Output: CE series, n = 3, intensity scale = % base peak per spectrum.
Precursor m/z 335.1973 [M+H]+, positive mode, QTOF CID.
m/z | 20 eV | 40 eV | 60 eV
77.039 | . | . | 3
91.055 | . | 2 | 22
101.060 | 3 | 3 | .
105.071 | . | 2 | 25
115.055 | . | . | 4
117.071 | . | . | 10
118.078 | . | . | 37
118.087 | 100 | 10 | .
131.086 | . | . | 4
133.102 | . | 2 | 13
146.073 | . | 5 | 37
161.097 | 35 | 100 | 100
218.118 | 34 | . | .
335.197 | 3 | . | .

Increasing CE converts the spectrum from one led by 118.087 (C5H12NO2+) to one led by 161.097 (C11H13O+).
Question: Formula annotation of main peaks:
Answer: 218.118 C13H16NO2+; 161.097 C11H13O+; 146.073 C10H10O+; 133.102 C10H13+; 118.087 C5H12NO2+; 118.078 C9H10+
Question: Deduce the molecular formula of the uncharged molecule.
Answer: C18H26N2O4
Question: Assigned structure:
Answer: CC(C)(C)c1ccc(C(=O)NCC(=O)NCC2OCCCO2)cc1
